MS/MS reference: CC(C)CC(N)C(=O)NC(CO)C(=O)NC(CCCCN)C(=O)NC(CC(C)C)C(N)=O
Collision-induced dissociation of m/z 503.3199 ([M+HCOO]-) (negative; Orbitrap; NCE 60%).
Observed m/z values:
73.0403:5[C2H5N2O-] 129.1030:44[C6H13N2O-] 139.0873:14[C7H11N2O-] 141.1031:5[C7H13N2O-] 144.1138:5[C6H14N3O-] 155.0822:6[C7H11N2O2-] 164.0950:8 169.0978:19[C8H13N2O2-] 186.1243:39[C8H16N3O2-] 212.1766:5[C11H22N3O-] 222.1605:59[C12H20N3O-] 239.1869:100[C12H23N4O-] 253.2023:7[C13H25N4O-] 257.1974:47[C12H25N4O2-] 296.2081:18 409.2923:4
